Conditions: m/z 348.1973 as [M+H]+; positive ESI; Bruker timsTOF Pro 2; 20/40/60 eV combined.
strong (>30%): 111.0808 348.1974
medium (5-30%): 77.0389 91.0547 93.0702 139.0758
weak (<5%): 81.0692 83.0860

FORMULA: C20H26FNO3
SMILES: CC1(C(=O)NCC2(c3cccc(F)c3)CCOCC2)CC2CCC1O2
